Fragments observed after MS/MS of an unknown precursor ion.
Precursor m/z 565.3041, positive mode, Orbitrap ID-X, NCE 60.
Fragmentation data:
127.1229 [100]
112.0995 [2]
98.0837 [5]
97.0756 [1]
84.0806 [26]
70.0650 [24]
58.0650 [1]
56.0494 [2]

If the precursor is [M+H]+, then M = 565.3041 - 1.0073 = 564.2968 Da.
Taking C32H36N8O2 from the 161 candidates at 5 ppm (+1.2 ppm error, RDBE 19).
Annotated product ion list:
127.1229 C7H15N2+, loss of C25H22N6O2
98.0837 C5H10N2+, loss of C27H27N6O2
84.0806 C5H10N+, loss of C27H27N7O2
70.0650 C4H8N+, loss of C28H29N7O2
Conclusion: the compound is Cc1cccc(Cn2nc(C3CC3)c3c(NC(=O)c4cnc5cc(OCCN6CCN(C)CC6)ccn45)cccc32)n1, formula C32H36N8O2.
